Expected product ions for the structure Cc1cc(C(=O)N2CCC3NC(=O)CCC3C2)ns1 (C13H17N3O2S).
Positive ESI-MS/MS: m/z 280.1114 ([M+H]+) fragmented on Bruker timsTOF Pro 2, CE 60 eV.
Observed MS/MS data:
98.006:100 126.001:51 70.995:37 69.975:12 77.039:3 81.070:3 68.980:2 96.081:2
CCS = 157.2
